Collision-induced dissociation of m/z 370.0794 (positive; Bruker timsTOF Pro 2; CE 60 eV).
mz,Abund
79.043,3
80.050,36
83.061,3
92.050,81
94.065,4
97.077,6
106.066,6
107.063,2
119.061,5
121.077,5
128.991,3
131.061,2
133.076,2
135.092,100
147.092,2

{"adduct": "[M+H]+", "formula": "C16H17ClFN3O2S", "smiles": "O=S(=O)(c1cccc(Cl)c1F)N1CCN(Cc2ccncc2)CC1"}
